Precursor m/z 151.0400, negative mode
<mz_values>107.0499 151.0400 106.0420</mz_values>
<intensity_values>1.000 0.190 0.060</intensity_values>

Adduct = [M-H]-
Neutral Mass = 152.0473
Formula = C8H8O3
Instrument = Orbitrap ID-X
Collision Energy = stepped or merged NCE 15/20/60
